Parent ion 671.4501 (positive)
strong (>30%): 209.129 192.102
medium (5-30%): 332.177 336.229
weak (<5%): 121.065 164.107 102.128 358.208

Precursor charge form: [2M+H]+. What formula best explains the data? C18H29N3O3. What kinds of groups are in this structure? amide; urea; benzene ring. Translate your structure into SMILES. CCC(NC(=O)NCc1cccc(OCC(=O)N(C)C)c1)C(C)C. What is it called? N,N-dimethyl-2-[3-({[(2-methylpentan-3-yl)carbamoyl]amino}methyl)phenoxy]acetamide. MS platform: Bruker timsTOF Pro 2. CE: 40 eV. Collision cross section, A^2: 255.0.
